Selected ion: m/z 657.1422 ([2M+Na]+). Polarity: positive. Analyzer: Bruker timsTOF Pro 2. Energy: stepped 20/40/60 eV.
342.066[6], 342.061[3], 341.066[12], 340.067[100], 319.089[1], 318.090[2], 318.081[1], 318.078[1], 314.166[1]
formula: C14H15N5S2
